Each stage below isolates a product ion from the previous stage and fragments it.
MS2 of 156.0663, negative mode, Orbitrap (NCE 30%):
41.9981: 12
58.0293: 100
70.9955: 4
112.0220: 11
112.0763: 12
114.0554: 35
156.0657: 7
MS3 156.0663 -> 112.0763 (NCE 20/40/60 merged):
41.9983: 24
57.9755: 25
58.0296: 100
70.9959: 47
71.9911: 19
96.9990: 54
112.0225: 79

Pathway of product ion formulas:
C7H10NO3- -(CO2)-> C6H10NO-
ADDUCT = [M-H]-
FORMULA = C7H11NO3
SMILES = C1CN(C(C)=O)CC1C(=O)O
